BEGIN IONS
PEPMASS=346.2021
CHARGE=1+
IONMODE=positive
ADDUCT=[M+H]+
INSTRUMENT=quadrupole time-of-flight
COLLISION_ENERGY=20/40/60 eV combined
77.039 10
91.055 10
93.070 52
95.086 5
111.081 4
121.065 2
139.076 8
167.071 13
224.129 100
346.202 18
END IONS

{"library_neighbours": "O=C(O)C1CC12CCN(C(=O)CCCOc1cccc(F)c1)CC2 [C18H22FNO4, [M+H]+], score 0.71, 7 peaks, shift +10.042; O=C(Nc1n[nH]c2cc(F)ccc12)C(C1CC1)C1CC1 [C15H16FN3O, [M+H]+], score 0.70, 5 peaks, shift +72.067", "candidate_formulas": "C21H23N5 (-1.5 ppm), C20H27NO4 (+2.4 ppm), C10H26ClF2N9 (-5.7 ppm); 27 CHNOPSFCl formulas within 10 ppm", "formula": "C20H27NO4", "fragments": "224.129 C12H18NO3+, 167.071 C9H11O3+, 93.070 C7H9+, 91.055 C7H7+, 77.039 C6H5+", "groups": "carboxylic acid; amide; benzene ring", "smiles": "Cc1cccc(C)c1OCC(C)NC(=O)C12CCC(C(=O)O)(CC1)C2"}
